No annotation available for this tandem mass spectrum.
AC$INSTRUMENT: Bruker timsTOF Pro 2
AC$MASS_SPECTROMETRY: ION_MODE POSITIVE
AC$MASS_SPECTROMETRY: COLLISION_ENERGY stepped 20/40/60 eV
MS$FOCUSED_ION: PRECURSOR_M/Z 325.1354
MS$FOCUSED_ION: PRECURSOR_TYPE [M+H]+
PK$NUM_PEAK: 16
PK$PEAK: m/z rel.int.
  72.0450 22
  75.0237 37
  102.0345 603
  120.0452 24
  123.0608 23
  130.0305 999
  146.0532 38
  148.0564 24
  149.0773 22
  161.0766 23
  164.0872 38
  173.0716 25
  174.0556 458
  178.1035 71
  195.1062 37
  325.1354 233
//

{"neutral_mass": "324.1274", "fragments": "178.1035 C11H13FN+; 174.0556 C10H8NO2+; 164.0872 C10H11FN+", "formula": "C19H17FN2O2", "groups": "amide; nitrile; benzene ring; morpholine; aryl fluoride", "smiles": "O=C(c1cccc(C#N)c1)N1CCOC(c2ccc(F)c(C)c2)C1"}
